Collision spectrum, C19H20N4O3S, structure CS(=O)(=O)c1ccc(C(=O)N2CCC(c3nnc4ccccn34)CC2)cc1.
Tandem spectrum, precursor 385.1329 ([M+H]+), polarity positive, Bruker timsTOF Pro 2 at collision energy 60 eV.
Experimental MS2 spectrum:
92.026;6 | 93.034;25 | 93.045;6 | 104.026;8 | 120.021;5 | 121.029;100 | 183.013;32 | 278.153;5
Ion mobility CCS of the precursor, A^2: 193.7
